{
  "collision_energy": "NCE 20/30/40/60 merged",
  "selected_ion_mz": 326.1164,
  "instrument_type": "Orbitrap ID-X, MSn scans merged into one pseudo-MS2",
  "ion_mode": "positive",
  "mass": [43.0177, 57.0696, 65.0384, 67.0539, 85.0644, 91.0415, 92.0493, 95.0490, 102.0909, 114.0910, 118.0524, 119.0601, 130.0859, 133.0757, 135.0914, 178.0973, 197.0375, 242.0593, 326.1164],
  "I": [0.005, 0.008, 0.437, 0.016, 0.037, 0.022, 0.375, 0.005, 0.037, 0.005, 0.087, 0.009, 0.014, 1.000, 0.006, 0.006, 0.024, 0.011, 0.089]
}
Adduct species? [M+H]+
What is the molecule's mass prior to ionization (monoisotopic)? 325.1096
Composition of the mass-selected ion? C14H20N3O4S+
Product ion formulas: 133.0757 C8H9N2+, 118.0524 C7H6N2+, 102.0909 C5H12NO+, 92.0493 C6H6N+, 65.0384 C5H5+
Suggest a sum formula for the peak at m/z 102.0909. C5H12NO+
Mass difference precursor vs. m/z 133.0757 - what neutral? C6H11NO4S
Deduce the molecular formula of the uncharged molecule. C14H19N3O4S
Index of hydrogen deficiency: 7
Functional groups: amide, aniline nitrogen, sulfonamide, benzene ring
Structure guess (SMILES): CN1c2ccccc2N(CC(=O)NCC2CCCO2)S1(=O)=O
